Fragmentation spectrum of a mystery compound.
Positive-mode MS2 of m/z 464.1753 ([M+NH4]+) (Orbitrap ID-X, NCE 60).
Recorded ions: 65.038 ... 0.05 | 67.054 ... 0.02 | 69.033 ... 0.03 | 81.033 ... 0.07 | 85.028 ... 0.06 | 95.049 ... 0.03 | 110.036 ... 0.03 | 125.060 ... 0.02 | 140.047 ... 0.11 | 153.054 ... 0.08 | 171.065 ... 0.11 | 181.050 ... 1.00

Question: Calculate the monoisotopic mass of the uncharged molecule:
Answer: 446.1424
Question: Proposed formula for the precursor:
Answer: C19H30NO12+
Question: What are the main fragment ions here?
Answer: 181.050 C9H9O4+, 171.065 C8H11O4+, 153.054 C8H9O3+, 140.047 C7H8O3+, 81.033 C5H5O+
Question: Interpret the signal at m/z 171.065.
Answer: C8H11O4+
Question: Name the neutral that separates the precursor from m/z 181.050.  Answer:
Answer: C10H21NO8
Question: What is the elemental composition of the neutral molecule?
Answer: C19H26O12
Question: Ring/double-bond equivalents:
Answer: 7
Question: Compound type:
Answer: Phenylpropanoids and polyketides > Tannins > Hydrolyzable tannins
Question: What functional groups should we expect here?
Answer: carboxylic acid; ester; phenol; alcohol; methoxy; glycoside; benzene ring
Question: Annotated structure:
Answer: COc1cc(C(=O)OCC2OC(OC(C)(C)C(=O)O)C(O)C(O)C2O)cc(OC)c1O
